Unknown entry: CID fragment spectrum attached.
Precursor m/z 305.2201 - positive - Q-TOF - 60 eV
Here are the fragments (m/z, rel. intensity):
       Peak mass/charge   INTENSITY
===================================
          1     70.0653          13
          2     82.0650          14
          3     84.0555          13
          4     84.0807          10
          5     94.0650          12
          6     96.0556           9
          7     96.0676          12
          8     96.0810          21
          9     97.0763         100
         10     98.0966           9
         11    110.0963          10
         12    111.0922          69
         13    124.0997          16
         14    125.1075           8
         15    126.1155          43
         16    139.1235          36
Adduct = [M+H]+
Neutral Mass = 304.2124
Precursor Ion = C14H25N8+
Fragments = 139.1235 C8H15N2+, 126.1155 C7H14N2+, 124.0997 C7H12N2+, 111.0922 C6H11N2+, 96.0810 C6H10N+
Formula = C14H24N8
Smiles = CC1CN(Cc2ncnn2C)CC(C)N1Cc1ncnn1C
